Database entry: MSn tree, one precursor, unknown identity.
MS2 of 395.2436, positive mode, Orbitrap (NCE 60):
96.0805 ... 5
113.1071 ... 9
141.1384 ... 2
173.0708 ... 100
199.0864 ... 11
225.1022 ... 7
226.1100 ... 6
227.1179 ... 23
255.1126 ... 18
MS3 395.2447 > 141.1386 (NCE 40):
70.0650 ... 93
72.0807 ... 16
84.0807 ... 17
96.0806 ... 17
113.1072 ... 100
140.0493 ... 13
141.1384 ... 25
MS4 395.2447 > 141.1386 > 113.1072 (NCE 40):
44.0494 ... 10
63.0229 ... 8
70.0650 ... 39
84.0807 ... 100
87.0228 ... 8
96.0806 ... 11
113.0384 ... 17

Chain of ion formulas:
C23H31N4O2+ -(C15H14N2O2)-> C8H17N2+ -(C2H4)-> C6H13N2+
1. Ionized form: [M+H]+
2. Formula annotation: C23H30N4O2
3. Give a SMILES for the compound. O=C(C1CCN(c2ccc3cccc(O)c3n2)CC1)N1CCC(N2CCCC2)C1
